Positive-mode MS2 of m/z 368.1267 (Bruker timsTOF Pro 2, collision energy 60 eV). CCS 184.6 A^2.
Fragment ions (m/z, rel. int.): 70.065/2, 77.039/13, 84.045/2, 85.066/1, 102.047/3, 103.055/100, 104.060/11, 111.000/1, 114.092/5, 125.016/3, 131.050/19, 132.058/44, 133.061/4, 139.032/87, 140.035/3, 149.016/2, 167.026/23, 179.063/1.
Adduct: [M+H]+
Formula: C18H22ClNO5
Precursor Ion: C18H23ClNO5+
Fragments: 167.026 C9H8ClO+, 139.032 C8H8Cl+, 131.050 C9H7O+, 114.092 C6H12NO+, 103.055 C8H7+, 102.047 C8H6+, 77.039 C6H5+
Diagnostic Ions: 125.016 = chlorobenzyl; 77.039 = phenyl
Groups: carboxylic acid, amide, benzene ring, aryl chloride
Smiles: O=C(O)CCN(C(=O)C1COc2ccc(Cl)cc2C1)C1CCOCC1
